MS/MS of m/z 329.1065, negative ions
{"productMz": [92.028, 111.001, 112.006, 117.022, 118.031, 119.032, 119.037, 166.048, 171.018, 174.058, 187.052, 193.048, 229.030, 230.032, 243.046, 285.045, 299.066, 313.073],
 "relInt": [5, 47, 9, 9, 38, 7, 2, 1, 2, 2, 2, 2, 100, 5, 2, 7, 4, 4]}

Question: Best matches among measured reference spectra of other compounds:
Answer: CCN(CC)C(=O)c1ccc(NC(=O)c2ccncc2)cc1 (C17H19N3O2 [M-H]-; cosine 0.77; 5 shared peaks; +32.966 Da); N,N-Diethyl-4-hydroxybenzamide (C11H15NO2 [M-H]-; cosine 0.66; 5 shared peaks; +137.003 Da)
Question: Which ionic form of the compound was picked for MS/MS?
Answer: [M-H]-
Question: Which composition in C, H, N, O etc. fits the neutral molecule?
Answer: C18H19ClN2O2
Question: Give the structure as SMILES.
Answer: O=C(c1ccc(NC(=O)c2ccc(Cl)cc2)cc1)N(CC)CC
Question: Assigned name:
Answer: 4-(4-chlorobenzamido)-N,N-diethylbenzamide
Question: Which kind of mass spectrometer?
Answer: Bruker timsTOF Pro 2
Question: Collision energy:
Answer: 60 eV
Question: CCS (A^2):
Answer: 186.8
